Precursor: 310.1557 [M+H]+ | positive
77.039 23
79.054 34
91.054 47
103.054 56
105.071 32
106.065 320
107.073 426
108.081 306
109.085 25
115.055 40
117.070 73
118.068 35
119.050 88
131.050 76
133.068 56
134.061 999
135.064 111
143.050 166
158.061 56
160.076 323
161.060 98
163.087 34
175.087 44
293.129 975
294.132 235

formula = C18H19N3O2
fragments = 293.129 C18H17N2O2+, 160.076 C10H10NO+, 143.050 C10H7O+, 134.061 C8H8NO+, 119.050 C8H7O+, 108.081 C7H10N+, 107.073 C7H9N+, 106.065 C7H8N+
groups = amide; benzene ring; pyridine
smiles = O=C(Cc1ccc(C)nc1)N1CCc2c(cccc2C(N)=O)C1
instrument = Bruker timsTOF Pro 2
collision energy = 40 eV
ccs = 164.2
